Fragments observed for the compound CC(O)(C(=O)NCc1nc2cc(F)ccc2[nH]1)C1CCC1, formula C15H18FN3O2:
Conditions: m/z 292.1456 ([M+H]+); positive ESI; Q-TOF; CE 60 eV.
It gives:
mz,intensity,formula
75.023,3,
77.038,4,C6H5+
79.054,15,C6H7+
81.070,16,C6H9+
95.029,19,
122.041,38,
137.052,2,C7H6FN2+
149.051,100,C8H6FN2+
